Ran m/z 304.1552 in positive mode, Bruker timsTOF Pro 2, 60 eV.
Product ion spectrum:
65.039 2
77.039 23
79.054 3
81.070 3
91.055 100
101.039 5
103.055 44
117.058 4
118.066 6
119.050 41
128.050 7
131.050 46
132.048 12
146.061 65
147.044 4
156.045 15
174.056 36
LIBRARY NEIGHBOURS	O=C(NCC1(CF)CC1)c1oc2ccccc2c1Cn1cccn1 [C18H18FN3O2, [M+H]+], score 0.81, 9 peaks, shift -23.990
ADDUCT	[M+H]+
NEUTRAL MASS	303.1471
CANDIDATE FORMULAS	C17H21NO4 (+2.9 ppm), C15H26FNS2 (-3.8 ppm), C15H18FN5O (-5.3 ppm), C12H22ClN5O2 (+5.7 ppm), C10H18FN7O3 (+7.9 ppm); 23 CHNOPSFCl formulas within 10 ppm
FORMULA	C17H21NO4
DIAGNOSTIC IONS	77.039 = phenyl
GROUPS	amide, methoxy, benzene ring, furan
NAME	3-(methoxymethyl)-N-(4-methyloxan-4-yl)-1-benzofuran-2-carboxamide
SMILES	COCc1c(C(=O)NC2(C)CCOCC2)oc2ccccc12
